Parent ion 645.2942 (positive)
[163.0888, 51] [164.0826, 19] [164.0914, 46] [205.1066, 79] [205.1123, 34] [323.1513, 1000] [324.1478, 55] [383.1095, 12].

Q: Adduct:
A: [2M+H]+
Q: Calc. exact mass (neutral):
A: 322.1430
Q: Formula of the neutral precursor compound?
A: C18H18N4O2
Q: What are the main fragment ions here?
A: 323.1513 C18H19N4O2+, 205.1066 C10H13N4O+
Q: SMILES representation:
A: CC(=O)Nc1cccc(NCc2noc(Cc3ccccc3)n2)c1
Q: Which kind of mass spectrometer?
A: Bruker timsTOF Pro 2
Q: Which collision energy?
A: 20 eV
Q: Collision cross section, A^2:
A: 239.4
